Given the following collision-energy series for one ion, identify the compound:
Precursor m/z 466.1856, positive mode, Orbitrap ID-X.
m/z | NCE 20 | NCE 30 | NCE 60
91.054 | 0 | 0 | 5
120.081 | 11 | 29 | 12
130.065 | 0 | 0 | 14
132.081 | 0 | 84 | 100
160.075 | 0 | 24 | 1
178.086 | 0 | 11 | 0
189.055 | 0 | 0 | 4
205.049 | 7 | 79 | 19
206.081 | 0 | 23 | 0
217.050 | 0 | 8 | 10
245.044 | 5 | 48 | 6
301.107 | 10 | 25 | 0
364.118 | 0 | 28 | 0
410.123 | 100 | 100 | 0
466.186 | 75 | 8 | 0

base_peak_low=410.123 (C22H20NO7+); base_peak_high=132.081 (C9H10N+)
Question: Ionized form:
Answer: [M+H]+
Question: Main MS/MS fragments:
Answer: 410.123 C22H20NO7+, 364.118 C21H18NO5+, 301.107 C17H17O5+, 245.044 C13H9O5+, 217.050 C12H9O4+, 206.081 C11H12NO3+, 205.049 C11H9O4+, 178.086 C10H12NO2+
Question: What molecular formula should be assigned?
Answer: C26H27NO7
Question: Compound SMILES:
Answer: O1c2cc(OCC(=O)NC(Cc3ccccc3)C(=O)O)c3c(C)cc(=O)oc3c2CCC1(C)C
